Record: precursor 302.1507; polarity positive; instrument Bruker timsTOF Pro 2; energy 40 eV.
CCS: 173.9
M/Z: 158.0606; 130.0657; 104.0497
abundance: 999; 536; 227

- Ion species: [M+H]+
- Neutral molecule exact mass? 301.1426
- Formula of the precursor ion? C16H20N3O3+
- What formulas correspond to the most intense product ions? 158.0606 C10H8NO+, 130.0657 C9H8N+, 104.0497 C7H6N+
- What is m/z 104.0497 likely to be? C7H6N+
- Neutral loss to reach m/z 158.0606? C6H12N2O2
- What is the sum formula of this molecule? C16H19N3O3
- Compute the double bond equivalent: 9
- Functional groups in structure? amide, alcohol, tertiary amine, benzene ring, piperidine
- Give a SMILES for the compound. NC(=O)C1(O)CCN(Cc2cnc(-c3ccccc3)o2)CC1
- Name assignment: 4-hydroxy-1-[(2-phenyl-1,3-oxazol-5-yl)methyl]piperidine-4-carboxamide
